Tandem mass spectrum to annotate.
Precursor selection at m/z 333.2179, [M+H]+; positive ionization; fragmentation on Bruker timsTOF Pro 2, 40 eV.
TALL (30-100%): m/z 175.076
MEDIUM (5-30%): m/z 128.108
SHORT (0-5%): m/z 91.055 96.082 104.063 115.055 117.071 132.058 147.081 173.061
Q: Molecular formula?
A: C19H28N2O3
Q: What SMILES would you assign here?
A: COc1ccc(C(=O)N(C)CC2CC(OC)CN2C)cc1C1CC1
